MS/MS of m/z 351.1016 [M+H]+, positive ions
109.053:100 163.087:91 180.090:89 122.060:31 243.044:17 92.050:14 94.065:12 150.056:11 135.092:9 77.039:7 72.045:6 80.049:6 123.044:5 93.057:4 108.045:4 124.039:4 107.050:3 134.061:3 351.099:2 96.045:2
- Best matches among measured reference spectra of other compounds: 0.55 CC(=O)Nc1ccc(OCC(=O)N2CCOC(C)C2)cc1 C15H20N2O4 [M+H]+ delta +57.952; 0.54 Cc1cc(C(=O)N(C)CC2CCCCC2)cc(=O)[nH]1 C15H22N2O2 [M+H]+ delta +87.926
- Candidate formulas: C9H15F5N6OS (-1.4 ppm), C16H18N2O5S (+1.9 ppm), C12H17F2N4O4P (-3.5 ppm); 113 CHNOPSFCl formulas within 10 ppm
- Formula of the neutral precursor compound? C16H18N2O5S
- What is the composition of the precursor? C16H19N2O5S+
- Anyone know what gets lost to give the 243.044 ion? C7H8O
- Anyone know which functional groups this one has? amide; phenol; aniline nitrogen; sulfonamide; benzene ring
- Can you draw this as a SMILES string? CNC(=O)COc1cccc(NS(=O)(=O)c2cc(C)ccc2O)c1
- Instrument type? Bruker timsTOF Pro 2
- Energy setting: stepped 20/40/60 eV
- Collision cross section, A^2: 175.6
